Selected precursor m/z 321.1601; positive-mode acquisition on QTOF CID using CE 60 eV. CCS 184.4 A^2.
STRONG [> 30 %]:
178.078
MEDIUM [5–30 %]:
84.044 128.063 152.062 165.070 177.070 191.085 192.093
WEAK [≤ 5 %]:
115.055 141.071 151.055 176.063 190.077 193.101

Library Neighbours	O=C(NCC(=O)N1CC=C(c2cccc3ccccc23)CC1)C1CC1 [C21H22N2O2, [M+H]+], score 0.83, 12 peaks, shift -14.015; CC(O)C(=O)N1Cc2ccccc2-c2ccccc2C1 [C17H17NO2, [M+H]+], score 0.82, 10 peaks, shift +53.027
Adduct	[M+H]+
Formula	C20H20N2O2
Fragments	192.093 C15H12+, 191.085 C15H11+, 178.078 C14H10+, 177.070 C14H9+, 165.070 C13H9+, 152.062 C12H8+, 128.063 C10H8+, 84.044 C4H6NO+
Smiles	O=C1CCC(C(=O)N2CC=C(c3cccc4ccccc34)CC2)N1
